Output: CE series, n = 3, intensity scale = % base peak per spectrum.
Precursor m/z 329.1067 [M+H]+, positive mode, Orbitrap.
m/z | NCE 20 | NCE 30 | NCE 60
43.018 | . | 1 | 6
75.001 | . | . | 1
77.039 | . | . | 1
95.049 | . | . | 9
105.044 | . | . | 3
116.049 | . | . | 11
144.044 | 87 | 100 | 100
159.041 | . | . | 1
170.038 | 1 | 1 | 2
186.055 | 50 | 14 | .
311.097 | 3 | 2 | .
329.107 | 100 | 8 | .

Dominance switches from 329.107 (C16H17N4O2S+) to 144.044 (C9H6NO+) across the collision energy range.
1. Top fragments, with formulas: 186.055 C11H8NO2+, 144.044 C9H6NO+, 116.049 C8H6N+
2. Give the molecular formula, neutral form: C16H16N4O2S
3. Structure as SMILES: n1oc(C)c(C(=O)Nc2nnc(C(C)C)s2)c1-c1ccccc1
